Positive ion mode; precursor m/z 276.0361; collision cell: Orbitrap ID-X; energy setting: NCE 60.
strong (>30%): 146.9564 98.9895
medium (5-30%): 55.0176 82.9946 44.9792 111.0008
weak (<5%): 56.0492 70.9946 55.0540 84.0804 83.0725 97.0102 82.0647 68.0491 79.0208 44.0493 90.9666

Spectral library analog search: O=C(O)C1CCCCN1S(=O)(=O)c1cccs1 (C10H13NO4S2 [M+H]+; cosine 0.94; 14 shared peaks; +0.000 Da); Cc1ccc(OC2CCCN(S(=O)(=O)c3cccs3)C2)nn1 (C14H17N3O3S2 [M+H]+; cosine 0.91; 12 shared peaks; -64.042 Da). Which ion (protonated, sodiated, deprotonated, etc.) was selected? [M+H]+. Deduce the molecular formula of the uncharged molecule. C10H13NO4S2. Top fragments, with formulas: 146.9564 C4H3O2S2+; 82.9946 C4H3S+; 56.0492 C3H6N+; 55.0540 C4H7+; 55.0176 C3H3O+. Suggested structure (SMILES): s1cccc1S(=O)(=O)N1CCCC(C(=O)O)C1.
